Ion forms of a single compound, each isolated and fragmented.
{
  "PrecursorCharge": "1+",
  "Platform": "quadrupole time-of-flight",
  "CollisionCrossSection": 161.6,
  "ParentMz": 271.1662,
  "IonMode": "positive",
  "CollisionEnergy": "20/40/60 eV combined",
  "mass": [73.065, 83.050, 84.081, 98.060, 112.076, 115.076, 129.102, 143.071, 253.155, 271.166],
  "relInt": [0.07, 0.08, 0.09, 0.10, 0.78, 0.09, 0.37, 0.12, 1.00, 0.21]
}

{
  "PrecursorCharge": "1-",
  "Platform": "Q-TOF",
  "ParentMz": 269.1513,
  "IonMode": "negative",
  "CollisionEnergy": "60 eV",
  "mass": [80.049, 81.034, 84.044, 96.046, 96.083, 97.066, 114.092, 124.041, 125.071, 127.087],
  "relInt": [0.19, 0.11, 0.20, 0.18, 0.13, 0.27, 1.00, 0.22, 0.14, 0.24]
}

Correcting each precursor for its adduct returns 270.1589 from 271.1662 as [M+H]+; 270.1586 from 269.1513 as [M-H]-.
{"formula": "C13H22N2O4", "fragments": "from the [M+H]+ precursor, 253.155 C13H21N2O3+; 143.071 C7H11O3+; 129.102 C6H13N2O+; 112.076 C6H10NO+; 98.060 C5H8NO+", "smiles": "CN1CC(NC(=O)CC(C)(C)CC(=O)O)CCC1=O"}
